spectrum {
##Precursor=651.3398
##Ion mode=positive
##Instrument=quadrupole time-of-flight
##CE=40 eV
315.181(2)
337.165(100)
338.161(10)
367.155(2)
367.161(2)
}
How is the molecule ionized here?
[2M+Na]+
Q: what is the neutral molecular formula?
C17H22N4O2
